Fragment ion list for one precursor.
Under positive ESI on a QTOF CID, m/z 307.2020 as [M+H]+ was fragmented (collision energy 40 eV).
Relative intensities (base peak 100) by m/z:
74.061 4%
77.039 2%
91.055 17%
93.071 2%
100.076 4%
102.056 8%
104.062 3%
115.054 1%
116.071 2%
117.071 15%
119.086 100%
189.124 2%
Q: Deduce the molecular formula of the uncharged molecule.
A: C17H26N2O3
Q: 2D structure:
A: C1CN(C(C)c2cccc(C)c2)CC(CN(C)CC(=O)O)O1
